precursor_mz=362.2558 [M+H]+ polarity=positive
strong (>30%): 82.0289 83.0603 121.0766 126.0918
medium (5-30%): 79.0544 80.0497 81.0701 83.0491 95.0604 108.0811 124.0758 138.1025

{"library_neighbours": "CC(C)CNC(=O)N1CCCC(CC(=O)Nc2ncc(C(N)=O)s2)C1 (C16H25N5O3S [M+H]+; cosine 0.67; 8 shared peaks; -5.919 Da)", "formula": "C19H31N5O2", "smiles": "C(C)(C)CNC(=O)N1CCCC(CC(=O)N2CC(n3cc(C)cn3)C2)C1", "instrument": "Bruker timsTOF Pro 2", "collision_energy": "60 eV", "ccs": "196.5"}
